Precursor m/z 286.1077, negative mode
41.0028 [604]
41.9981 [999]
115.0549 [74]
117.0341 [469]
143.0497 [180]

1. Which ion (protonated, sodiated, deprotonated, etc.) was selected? [M-H]-
2. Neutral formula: C16H17NO4
3. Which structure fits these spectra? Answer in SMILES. O=C(O)CCCCNC(=O)c1occc1-c1ccccc1
4. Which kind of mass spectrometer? Orbitrap ID-X
5. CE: NCE 60
